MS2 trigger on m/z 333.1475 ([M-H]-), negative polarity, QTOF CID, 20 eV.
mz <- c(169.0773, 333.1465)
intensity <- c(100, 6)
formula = C18H18N6O
fragments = 169.0773 C11H9N2-
rdbe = 13
smiles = O=C(Nc1cccnc1-c1ccccc1)NC1CCc2ncnn2C1
